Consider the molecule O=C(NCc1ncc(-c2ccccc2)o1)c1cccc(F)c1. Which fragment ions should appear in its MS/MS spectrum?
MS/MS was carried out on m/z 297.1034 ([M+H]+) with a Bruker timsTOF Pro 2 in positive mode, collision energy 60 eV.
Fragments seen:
+++, > 30 %: 95.030,103.055
++, 5–30 %: 74.015,75.023,77.039,105.034,123.025
CCS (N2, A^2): 171.6
